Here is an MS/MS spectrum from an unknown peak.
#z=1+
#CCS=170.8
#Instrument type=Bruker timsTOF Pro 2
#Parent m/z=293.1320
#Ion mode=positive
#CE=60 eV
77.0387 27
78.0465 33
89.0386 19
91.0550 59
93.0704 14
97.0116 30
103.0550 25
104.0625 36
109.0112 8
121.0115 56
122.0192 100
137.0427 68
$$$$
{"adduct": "[M+H]+", "neutral_mass": "292.1245", "precursor_ion": "C15H21N2O2S+", "fragments": "137.0427 C8H9S+, 122.0192 C7H6S+, 121.0115 C7H5S+, 91.0550 C7H7+, 78.0465 C6H6+", "diagnostic_ions": "77.0387 = phenyl", "formula": "C15H20N2O2S", "rdbe": "7", "groups": "amide; lactam; thioether; benzene ring", "smiles": "CSc1ccc(C)c(C(=O)NC2CCCCNC2=O)c1"}
